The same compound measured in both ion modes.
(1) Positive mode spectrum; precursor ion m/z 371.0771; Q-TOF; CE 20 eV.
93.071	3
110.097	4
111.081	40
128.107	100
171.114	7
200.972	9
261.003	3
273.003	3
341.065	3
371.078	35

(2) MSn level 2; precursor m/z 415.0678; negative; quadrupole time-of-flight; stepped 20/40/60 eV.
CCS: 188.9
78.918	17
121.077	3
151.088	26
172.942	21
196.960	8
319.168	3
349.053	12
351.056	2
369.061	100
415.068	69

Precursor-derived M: 370.0698 from 371.0771 as [M+H]+; 370.0696 from 415.0678 as [M+HCOO]-.
- Which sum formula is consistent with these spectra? C16H20BrFN2O2
- Which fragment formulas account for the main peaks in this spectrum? from the [M+H]+ precursor, 200.972 C8H7BrF+; 171.114 C8H15N2O2+; 128.107 C7H14NO+; 111.081 C7H11O+; 110.097 C7H12N+
- Compound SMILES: N(C(=O)NC(C)c1ccc(Br)cc1F)C1CC12CCOCC2
